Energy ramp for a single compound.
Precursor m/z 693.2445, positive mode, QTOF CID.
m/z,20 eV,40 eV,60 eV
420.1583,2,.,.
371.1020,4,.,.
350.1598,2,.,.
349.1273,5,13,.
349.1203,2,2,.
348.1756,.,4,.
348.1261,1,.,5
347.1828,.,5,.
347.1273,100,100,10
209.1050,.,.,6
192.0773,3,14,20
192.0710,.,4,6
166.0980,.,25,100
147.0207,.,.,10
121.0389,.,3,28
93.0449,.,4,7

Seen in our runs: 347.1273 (C17H20ClN4O2+) tops the low-energy scan, 166.0980 (C8H12N3O+) tops the high-energy scan.
1. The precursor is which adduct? [2M+H]+
2. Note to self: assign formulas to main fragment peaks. 347.1273 C17H20ClN4O2+; 192.0773 C9H10N3O2+; 166.0980 C8H12N3O+; 121.0389 C6H5N2O+
3. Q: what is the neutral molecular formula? C17H19ClN4O2
4. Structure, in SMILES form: c1(C(=O)N(C)C)cc(NC(=O)NC(C)c2ccc(Cl)cc2)ccn1
5. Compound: 4-({[1-(4-chlorophenyl)ethyl]carbamoyl}amino)-N,N-dimethylpyridine-2-carboxamide
